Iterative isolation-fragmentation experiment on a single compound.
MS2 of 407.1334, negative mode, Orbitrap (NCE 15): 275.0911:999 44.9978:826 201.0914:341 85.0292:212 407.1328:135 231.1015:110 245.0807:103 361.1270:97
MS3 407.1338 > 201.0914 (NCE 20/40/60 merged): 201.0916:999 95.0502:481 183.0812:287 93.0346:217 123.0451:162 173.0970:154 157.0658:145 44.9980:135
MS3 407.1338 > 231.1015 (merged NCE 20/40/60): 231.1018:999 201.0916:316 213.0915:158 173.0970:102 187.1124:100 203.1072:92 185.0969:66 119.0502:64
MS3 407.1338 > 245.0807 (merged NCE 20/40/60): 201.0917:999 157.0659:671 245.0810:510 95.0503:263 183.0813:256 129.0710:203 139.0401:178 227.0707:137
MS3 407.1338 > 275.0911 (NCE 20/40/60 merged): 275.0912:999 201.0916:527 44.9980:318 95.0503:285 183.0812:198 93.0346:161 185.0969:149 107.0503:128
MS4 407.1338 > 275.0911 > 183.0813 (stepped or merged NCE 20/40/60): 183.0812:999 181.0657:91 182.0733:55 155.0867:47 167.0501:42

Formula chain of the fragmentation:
C20H23O9- -(C7H10O7)-> C13H13O2-
C20H23O9- -(C6H8O6)-> C14H15O3-
C20H23O9- -(C6H10O5)-> C14H13O4-
C20H23O9- -(C5H8O4)-> C15H15O5-
1. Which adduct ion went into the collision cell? [M+HCOO]-
2. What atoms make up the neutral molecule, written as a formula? C19H22O7
3. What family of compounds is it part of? Lipids and lipid-like molecules > Prenol lipids > Terpene lactones
4. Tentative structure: C=C(C)C(=O)OC1C(O)C(C=O)=CCCC(CO)=CC2OC(=O)C(=C)C21
5. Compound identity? Deacetylorientalide
